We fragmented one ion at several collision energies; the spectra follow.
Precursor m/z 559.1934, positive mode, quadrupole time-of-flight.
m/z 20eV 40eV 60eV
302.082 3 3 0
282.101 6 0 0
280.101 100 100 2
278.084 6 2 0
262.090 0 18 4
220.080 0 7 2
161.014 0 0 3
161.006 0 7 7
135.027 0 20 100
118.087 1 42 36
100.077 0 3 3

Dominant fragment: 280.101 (C14H18NO3S+) at low energy, 135.027 (C8H7S+) at high energy.
adduct	[2M+H]+
fragments	280.101 C14H18NO3S+; 262.090 C14H16NO2S+; 135.027 C8H7S+; 118.087 C5H12NO2+
formula	C14H17NO3S
smiles	CCN(CCC(=O)O)C(=O)C1CSc2ccccc21
